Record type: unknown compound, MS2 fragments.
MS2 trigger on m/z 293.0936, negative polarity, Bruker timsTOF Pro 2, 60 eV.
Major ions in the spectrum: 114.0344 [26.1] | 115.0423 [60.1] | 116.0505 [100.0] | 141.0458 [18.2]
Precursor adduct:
[M-H]-
From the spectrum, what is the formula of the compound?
C17H14N2O3
Tentative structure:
O=C(O)c1cccc(CNC(=O)c2ccc3[nH]ccc3c2)c1
Name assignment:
3-{[(1H-indol-5-yl)formamido]methyl}benzoic acid
